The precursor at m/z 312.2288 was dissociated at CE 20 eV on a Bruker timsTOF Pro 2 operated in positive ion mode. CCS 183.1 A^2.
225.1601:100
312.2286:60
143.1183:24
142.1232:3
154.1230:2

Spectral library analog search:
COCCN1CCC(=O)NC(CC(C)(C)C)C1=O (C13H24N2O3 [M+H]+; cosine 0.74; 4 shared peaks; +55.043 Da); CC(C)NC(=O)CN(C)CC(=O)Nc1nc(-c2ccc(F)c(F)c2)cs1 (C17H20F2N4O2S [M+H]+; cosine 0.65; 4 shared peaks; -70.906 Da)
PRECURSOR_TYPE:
[M+H]+
Identify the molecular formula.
C16H29N3O3
Anyone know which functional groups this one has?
amide; tertiary amine; pyrrolidine
What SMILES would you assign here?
CC(C)NC(=O)CN(C)CC(=O)N1CCC2(CCCOC2)C1
